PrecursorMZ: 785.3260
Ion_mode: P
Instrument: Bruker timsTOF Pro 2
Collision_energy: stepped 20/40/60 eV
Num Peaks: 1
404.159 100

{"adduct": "[2M+Na]+", "formula": "C21H23N3O4", "precursor_ion": "C42H46N6NaO8+"}
